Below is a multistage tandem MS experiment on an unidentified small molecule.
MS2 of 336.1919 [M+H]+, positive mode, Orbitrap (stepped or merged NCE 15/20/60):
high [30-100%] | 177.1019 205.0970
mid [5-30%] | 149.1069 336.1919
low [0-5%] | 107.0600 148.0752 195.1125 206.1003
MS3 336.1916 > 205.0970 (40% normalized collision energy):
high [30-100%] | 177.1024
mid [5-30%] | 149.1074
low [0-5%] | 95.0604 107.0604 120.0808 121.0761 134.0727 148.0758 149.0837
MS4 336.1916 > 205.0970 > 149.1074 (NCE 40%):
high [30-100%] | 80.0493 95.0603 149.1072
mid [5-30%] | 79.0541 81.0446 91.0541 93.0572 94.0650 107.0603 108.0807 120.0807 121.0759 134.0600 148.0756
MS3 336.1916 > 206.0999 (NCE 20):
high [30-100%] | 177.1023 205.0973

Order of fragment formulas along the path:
C17H26N3O4+ -(C6H13NO2)-> C11H13N2O2+ -(C2O2)-> C9H13N2+
Deduce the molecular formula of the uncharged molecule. C17H25N3O4. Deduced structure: CC(C)CC(NC(=O)Cn1nc2c(cc1=O)CCCCC2)C(=O)O. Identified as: 4-Methyl-2-(2-(3-oxo-2H,3H,5H,6H,7H,8H,9H-cyclohepta(C)pyridazin-2-YL)acetamido)pentanoic acid.
